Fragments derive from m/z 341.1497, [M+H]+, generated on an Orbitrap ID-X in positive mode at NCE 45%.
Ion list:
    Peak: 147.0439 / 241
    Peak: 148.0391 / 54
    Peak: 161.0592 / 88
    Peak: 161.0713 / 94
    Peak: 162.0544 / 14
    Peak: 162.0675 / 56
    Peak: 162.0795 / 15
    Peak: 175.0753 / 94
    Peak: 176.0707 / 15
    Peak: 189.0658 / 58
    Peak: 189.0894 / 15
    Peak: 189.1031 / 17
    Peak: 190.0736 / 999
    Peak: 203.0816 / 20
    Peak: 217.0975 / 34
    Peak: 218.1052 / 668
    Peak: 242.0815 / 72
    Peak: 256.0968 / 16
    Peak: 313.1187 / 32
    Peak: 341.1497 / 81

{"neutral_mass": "340.1423", "formula": "C19H20N2O4", "fragments": "313.1187 C17H17N2O4+; 218.1052 C12H14N2O2+; 217.0975 C12H13N2O2+; 190.0736 C10H10N2O2+; 189.0658 C10H9N2O2+; 161.0713 C9H9N2O+", "neutral_losses": "C2H4 (ethylene) to 313.1187", "smiles": "CCOc1ccc(-c2n[nH]c(C)c2Oc2cccc(OC)c2)c(O)c1"}
